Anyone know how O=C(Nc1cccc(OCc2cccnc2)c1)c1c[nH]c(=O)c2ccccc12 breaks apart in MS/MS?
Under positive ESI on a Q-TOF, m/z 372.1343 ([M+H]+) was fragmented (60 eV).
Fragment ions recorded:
strong (>30%): 92.050 [C6H6N+] 93.058 [C6H7N+]
medium (5-30%): 89.039 [C7H5+] 144.045 [C9H6NO+] 172.040 [C10H6NO2+]
weak (<5%): 109.053 [C6H7NO+] 116.050 [C8H6N+] 117.034
